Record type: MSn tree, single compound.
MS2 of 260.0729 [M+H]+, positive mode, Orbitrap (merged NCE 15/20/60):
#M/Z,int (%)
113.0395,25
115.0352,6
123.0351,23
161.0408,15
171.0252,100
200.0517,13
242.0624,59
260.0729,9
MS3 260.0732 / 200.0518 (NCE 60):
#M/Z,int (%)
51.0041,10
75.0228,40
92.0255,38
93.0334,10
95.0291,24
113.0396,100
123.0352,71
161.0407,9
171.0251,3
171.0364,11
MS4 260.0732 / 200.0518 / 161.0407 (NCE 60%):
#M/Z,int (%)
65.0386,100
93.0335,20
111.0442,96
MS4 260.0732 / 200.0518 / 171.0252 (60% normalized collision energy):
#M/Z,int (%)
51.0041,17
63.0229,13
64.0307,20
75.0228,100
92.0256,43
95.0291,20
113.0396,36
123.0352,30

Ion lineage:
C11H12F2NO4+, minus C2H4O2 gives C9H8F2NO2+, minus C2HN gives C7H7F2O2+
C11H12F2NO4+, minus C2H4O2 gives C9H8F2NO2+, minus CH3N gives C8H5F2O2+
{"formula": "C11H11F2NO4", "name": "3-{[3-(difluoromethoxy)phenyl]formamido}propanoic acid", "smiles": "O=C(O)CCNC(=O)c1cccc(OC(F)F)c1"}
